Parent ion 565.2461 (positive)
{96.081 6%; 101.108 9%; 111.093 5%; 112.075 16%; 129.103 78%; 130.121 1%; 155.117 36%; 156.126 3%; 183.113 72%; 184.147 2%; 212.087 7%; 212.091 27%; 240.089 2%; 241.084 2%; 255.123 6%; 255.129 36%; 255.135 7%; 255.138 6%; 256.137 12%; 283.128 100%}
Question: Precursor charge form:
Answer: [2M+H]+
Question: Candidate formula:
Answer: C11H17F3N2O3
Question: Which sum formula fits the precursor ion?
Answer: C22H35F6N4O6+
Question: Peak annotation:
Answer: 183.113 C9H15N2O2+, 155.117 C8H15N2O+, 129.103 C6H13N2O+, 112.075 C6H10NO+, 101.108 C5H13N2+
Question: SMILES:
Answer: CC1C(=O)NCCCN1C(=O)CCOCC(F)(F)F
Question: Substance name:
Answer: 3-methyl-4-[3-(2,2,2-trifluoroethoxy)propanoyl]-1,4-diazepan-2-one
Question: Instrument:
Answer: Bruker timsTOF Pro 2
Question: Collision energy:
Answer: 40 eV
Question: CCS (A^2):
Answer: 213.8
